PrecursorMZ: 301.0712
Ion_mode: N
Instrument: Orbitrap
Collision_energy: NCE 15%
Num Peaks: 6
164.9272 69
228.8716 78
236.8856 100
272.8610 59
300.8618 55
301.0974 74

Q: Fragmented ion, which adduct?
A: [M+Cl]-
Q: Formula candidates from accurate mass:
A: C11H20ClFN2S (-0.7 ppm), C11H14N4O4 (+1.1 ppm), C9H16F2N4OS (+1.9 ppm), C11H22O3S2 (+2.9 ppm), C14H13F3N2 (-4.8 ppm); 7 CHNOPSFCl formulas within 5 ppm
Q: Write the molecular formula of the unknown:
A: C11H14N4O4
